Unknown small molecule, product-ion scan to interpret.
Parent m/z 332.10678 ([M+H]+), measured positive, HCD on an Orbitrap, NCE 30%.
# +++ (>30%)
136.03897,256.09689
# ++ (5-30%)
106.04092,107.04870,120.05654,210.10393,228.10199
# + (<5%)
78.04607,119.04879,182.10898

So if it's [M+H]+, the molecule itself is 332.10678 - 1.0073 = 331.0995 Da.
34 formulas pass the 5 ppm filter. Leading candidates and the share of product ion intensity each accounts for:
C16H17N3O3S +1.3 ppm, 100%
C13H18FN3O4S -2.1 ppm, 100%
C13H15F2N3O5 +4.6 ppm, 100%
Fragments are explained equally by C16H17N3O3S and C13H15F2N3O5; identified formula C16H17N3O3S (+1.3 ppm, RDBE 10).
Explaining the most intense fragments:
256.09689 C15H14NO3+, loss of CH4N2S
228.10199 C14H14NO2+, loss of C2H4N2OS
210.10393 C15H14O+, loss of CH4N3O2S
182.10898 C14H14+, loss of C2H4N3O3S
136.03897 C7H6NO2+, loss of C9H12N2OS
119.04879 C8H7O+, loss of C8H11N3O2S
107.04870 C7H7O+, loss of C9H11N3O2S; hydroxybenzyl
The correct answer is 2-[4-[(4-nitrophenyl)methoxy]phenyl]ethyl carbamimidothioate, C16H17N3O3S, SMILES N=C(N)SCCc1ccc(OCc2ccc([N+](=O)[O-])cc2)cc1.
